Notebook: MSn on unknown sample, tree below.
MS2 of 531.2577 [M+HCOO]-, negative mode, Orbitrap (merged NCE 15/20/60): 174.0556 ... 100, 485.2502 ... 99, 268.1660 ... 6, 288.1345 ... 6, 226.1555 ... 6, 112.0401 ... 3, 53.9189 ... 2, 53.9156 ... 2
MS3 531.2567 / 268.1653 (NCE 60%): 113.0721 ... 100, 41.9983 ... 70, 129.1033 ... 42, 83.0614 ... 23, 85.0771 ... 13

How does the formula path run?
C25H35N6O7-, minus C14H15O5 gives C11H20N6O2-
1. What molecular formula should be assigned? C24H34N6O5
2. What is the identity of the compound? Ac-Leu-Arg-AMC
3. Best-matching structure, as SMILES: C(C)(C)CC(NC(C)=O)C(=O)NC(CCCN=C(N)N)C(=O)Nc1ccc2c(C)cc(=O)oc2c1
